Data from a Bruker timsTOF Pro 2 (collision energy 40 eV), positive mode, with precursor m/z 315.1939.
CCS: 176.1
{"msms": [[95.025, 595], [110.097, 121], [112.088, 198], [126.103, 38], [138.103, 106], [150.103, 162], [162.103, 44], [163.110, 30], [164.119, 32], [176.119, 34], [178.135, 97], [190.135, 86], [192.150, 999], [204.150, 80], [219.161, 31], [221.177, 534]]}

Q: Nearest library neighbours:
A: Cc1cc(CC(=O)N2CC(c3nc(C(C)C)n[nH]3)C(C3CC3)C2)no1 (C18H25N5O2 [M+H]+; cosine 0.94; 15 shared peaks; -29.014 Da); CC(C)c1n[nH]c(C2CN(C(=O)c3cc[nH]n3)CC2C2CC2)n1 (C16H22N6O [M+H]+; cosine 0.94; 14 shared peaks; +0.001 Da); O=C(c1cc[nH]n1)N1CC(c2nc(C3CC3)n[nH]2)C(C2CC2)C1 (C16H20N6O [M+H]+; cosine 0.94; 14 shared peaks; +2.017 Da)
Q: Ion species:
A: [M+H]+
Q: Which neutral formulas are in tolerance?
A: C16H22N6O (+3.5 ppm), C20H26O3 (-5.0 ppm), C13H28F2N2O2S (+8.5 ppm), C17H27FO4 (-8.6 ppm), C18H31ClS (+9.9 ppm); 22 CHNOPSFCl formulas within 10 ppm
Q: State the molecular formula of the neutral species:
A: C16H22N6O
Q: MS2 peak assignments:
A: 221.177 C12H21N4+; 192.150 C11H18N3+; 95.025 C4H3N2O+
Q: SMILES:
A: [nH]1cncc1C(=O)N1CC(c2nc(C(C)C)n[nH]2)C(C2CC2)C1
